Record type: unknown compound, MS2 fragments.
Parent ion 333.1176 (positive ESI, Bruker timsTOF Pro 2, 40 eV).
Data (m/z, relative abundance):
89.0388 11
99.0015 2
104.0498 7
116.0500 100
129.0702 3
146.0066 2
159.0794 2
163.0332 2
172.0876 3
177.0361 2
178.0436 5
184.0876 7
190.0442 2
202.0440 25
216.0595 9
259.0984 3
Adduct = [M+H]+
Fragments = 216.0595 C11H10N3S+, 202.0440 C10H8N3S+, 184.0876 C11H10N3+, 178.0436 C8H8N3S+, 116.0500 C8H6N+, 104.0498 C7H6N+, 89.0388 C7H5+
Formula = C19H16N4S
Rdbe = 14
Smiles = C=CCn1c(SCc2ccc(C#N)cc2)nnc1-c1ccccc1
